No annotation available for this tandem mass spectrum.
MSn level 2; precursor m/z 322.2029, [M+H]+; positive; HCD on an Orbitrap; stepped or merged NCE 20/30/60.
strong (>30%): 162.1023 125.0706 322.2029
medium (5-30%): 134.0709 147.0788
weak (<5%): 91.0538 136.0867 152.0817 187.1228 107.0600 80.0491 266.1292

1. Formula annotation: C19H23N5
2. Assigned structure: CCc1cnc(N2CC(n3c(C(C)C)nc4ccccc43)C2)nc1
